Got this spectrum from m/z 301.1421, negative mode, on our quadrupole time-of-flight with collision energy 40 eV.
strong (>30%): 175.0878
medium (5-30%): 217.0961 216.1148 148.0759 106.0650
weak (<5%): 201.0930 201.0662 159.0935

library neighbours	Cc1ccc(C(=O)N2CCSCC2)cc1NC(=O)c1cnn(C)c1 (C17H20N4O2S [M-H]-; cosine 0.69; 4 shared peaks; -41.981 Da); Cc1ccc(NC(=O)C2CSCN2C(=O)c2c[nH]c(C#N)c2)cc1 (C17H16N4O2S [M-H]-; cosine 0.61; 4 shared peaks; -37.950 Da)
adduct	[M-H]-
neutral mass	302.1491
formula	C14H18N6O2
fragments	217.0961 C12H13N2O2-; 201.0662 C11H9N2O2-; 175.0878 C10H11N2O-; 148.0759 C9H10NO-; 106.0650 C7H8N-
smiles	CC(=O)Nc1cc(C(=O)NC(C)c2nnnn2C)ccc1C
